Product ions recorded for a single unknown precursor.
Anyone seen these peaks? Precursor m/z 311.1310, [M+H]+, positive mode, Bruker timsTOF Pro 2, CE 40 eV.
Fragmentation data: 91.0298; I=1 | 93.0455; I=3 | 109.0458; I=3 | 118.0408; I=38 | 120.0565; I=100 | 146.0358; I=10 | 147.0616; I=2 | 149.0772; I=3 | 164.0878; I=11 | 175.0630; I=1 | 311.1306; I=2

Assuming [M+H]+, subtracting the adduct gives 311.1310 - 1.0073 = 310.1237 Da for the neutral.
Taking C17H15FN4O from the 38 candidates at 10 ppm (+2.4 ppm error, RDBE 12).
The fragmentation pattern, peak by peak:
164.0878 C10H11FN+, loss of C7H5N3O
149.0772 C10H10F+, loss of C7H6N4O
146.0358 C7H4N3O+, loss of C10H12FN
These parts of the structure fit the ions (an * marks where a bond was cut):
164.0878 *N1CCC(c2ccccc2F)C1
149.0772 *CCC(C*)c1ccccc1F
146.0358 *C(=O)c1nccn2ccnc12
This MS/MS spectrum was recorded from O=C(c1nccn2ccnc12)N1CCC(c2ccccc2F)C1, which has the formula C17H15FN4O.
